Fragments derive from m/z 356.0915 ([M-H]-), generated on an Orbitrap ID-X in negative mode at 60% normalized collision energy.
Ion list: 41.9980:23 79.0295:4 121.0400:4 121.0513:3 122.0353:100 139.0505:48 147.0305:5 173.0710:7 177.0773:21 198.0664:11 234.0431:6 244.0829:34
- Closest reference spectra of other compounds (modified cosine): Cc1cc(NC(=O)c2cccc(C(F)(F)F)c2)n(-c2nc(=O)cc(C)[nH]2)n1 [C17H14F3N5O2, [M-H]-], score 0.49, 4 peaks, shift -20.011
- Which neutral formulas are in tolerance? C12H21FNO8P (-0.3 ppm), C9H20ClN7O4S (+0.5 ppm), C17H16ClN5O2 (-1.3 ppm), C11H21Cl2F4N3O (-2.8 ppm), C14H16FN3O7 (+4.3 ppm); 47 CHNOPSFCl formulas within 5 ppm
- Which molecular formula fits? C17H16ClN5O2
- Peak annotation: 244.0829 C11H10N5O2-, 234.0431 C11H9ClN3O-, 198.0664 C11H8N3O-, 41.9980 CNO-
- Contained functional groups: amide; benzene ring; pyrazole; pyrimidine; aryl chloride
- What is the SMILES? Cc1cc(NC(=O)c2ccccc2Cl)n(-c2nc(=O)c(C)c(C)[nH]2)n1
